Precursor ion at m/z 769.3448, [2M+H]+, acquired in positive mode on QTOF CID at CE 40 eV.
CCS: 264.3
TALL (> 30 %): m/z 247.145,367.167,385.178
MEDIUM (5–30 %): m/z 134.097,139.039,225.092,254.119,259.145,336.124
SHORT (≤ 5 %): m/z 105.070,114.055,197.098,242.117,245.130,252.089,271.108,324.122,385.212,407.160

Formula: C21H24N2O5
Give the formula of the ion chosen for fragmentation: C42H49N4O10+
What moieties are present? carboxylic acid, amide, lactam, benzene ring, furan
Resolved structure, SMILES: Cc1oc(CN(C)C(=O)C2CC(=O)N(CCc3ccccc3)C2)cc1C(=O)O
